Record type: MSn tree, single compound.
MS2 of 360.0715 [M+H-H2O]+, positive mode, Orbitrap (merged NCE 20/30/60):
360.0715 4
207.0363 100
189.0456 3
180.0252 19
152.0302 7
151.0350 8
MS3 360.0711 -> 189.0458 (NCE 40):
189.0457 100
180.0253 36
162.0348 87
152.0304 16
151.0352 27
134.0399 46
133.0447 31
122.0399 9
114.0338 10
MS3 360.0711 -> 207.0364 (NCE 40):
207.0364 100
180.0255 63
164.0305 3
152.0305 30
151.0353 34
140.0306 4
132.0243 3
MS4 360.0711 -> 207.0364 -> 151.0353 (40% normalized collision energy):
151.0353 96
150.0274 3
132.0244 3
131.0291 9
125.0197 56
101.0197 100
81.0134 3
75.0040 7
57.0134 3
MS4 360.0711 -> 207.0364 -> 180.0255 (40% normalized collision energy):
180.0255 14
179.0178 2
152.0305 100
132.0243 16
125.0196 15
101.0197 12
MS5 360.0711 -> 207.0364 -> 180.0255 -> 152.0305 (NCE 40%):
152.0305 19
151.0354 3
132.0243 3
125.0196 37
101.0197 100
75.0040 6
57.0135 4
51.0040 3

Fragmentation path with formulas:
C18H13ClF2N3O+ -(C8H7ClFN)-> C10H6FN2O+
C18H13ClF2N3O+ -(C8H8ClN)-> C10H5F2N2O+ -(CN2O)-> C9H5F2+
C18H13ClF2N3O+ -(C8H8ClN)-> C10H5F2N2O+ -(CHN)-> C9H4F2NO+ -(CO)-> C8H4F2N+
Molecular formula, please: C18H14ClF2N3O2. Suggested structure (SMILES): O=C(NCC(O)c1cccc(Cl)c1)c1cn[nH]c1-c1c(F)cccc1F.
